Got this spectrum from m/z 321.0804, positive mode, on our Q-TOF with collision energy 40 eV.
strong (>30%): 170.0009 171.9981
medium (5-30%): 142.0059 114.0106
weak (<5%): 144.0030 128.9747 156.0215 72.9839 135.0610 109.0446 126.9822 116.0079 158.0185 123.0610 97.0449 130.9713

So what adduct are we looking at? [M+H]+. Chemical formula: C16H14ClFN2O2. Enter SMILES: COc1ncc(C(=O)N2CCC2c2cccc(F)c2)cc1Cl.
